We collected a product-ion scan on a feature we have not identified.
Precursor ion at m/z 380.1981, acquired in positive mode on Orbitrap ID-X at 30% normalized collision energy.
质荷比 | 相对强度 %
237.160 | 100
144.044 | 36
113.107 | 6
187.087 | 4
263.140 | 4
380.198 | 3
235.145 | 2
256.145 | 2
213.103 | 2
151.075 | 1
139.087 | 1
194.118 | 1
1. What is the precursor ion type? [M+H]+
2. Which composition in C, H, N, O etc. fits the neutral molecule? C22H25N3O3
3. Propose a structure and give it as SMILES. COc1ccc(OCCN2CCN(C(=O)c3cc4ccccc4[nH]3)CC2)cc1
